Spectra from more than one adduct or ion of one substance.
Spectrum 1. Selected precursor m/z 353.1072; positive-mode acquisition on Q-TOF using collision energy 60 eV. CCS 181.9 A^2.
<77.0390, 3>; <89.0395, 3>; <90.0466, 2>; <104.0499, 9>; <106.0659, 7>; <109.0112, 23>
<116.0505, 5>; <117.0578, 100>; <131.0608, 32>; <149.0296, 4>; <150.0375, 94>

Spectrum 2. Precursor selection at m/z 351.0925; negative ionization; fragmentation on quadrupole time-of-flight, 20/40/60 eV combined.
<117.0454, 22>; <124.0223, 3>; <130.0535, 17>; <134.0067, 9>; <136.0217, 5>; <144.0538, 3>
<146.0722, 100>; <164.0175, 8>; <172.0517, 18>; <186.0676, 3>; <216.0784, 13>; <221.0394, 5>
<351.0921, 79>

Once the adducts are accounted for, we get 352.0999 from 353.1072 as [M+H]+; 352.0998 from 351.0925 as [M-H]-.
Give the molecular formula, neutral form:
C18H16N4O2S
Identify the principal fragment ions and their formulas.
from the [M-H]- precursor, 216.0784 C11H10N3O2-; 172.0517 C9H6N3O-; 146.0722 C8H8N3-; 130.0535 C8H6N2-; 117.0454 C7H5N2-
Elucidated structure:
O=C(CN1C(=O)CSc2ccccc21)NCc1nc2ccccc2[nH]1
